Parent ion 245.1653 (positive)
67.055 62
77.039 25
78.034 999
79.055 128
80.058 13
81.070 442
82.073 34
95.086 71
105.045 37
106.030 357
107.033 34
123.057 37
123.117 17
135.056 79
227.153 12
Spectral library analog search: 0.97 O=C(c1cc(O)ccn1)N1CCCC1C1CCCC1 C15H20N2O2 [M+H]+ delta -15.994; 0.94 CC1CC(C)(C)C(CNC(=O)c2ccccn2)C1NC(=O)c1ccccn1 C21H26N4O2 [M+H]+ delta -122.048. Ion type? [M+H]+. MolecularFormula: C15H20N2O. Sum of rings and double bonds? 7. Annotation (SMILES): O=C(c1ccccn1)N1CCCC2CCCCC21. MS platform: Bruker timsTOF Pro 2. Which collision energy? 40 eV. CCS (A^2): 154.0.
